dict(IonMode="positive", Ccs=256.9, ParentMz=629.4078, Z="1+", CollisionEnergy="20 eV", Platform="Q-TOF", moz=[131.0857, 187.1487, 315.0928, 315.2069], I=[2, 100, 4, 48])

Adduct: [2M+H]+
Monoisotopic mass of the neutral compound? 314.1994
So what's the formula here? C19H26N2O2
Identify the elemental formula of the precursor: C38H53N4O4+
Major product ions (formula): 315.2069 C19H27N2O2+, 187.1487 C14H19+
What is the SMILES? CC(C)Cc1ccc(C(NC(=O)C2CCC(=O)N2)C2CC2)cc1
